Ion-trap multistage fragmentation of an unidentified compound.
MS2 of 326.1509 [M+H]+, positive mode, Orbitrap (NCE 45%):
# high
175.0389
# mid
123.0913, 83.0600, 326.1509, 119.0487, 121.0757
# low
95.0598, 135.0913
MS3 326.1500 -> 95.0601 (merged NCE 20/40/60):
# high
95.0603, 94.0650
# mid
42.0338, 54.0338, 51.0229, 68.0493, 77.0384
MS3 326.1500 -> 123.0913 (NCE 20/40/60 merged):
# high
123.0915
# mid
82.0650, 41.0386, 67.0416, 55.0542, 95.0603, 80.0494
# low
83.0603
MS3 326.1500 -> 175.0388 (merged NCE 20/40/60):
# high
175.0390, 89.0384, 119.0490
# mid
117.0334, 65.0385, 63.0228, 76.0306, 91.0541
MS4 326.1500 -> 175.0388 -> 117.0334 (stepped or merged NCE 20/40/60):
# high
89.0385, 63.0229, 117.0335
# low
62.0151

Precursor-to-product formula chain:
C18H20N3O3+ -(C13H13NO3)-> C5H7N2+
C18H20N3O3+ -(C11H9NO3)-> C7H11N2+
C18H20N3O3+ -(C8H13N3)-> C10H7O3+ -(C2H2O2)-> C8H5O+
{"formula": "C18H19N3O3", "name": "1-{[1-(7-methoxy-1-benzofuran-2-carbonyl)azetidin-3-yl]methyl}-2-methyl-1H-imidazole", "smiles": "COc1cccc2cc(C(=O)N3CC(Cn4ccnc4C)C3)oc12"}
